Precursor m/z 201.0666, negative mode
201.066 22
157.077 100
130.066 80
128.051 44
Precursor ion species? [M-H]-
Proposed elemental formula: C11H10N2O2
What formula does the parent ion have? C11H9N2O2-
Assign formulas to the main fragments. 157.077 C10H9N2-, 128.051 C9H6N-
Deduced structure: O=C(O)Cc1cnn(-c2ccccc2)c1
Instrument: Orbitrap ID-X
Which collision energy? stepped or merged NCE 15/20/60
